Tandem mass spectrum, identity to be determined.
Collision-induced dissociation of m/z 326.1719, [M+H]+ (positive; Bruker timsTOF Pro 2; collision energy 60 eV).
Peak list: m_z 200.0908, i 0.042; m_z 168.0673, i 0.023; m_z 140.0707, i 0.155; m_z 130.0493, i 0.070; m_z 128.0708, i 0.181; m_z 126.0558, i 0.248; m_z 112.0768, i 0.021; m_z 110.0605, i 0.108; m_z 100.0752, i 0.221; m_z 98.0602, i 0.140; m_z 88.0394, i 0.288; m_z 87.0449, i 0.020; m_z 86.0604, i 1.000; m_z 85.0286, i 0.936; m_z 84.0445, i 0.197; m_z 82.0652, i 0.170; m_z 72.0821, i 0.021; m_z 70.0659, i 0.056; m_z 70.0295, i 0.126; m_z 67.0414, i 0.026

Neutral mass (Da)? 325.1638. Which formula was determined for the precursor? C15H24N3O5+. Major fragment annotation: 126.0558 C6H8NO2+, 100.0752 C5H10NO+, 88.0394 C3H6NO2+, 86.0604 C4H8NO+, 85.0286 C4H5O2+. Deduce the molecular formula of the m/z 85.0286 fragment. C4H5O2+. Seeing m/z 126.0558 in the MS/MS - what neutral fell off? C9H16N2O3. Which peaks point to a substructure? 100.0752 = methylene-morpholinium. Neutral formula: C15H23N3O5. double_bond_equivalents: 6. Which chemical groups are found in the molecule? carboxylic acid; amide; morpholine. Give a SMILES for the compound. C(=O)(CCc1nc(C(C)(C)C)no1)N1CCOC(CC(=O)O)C1.
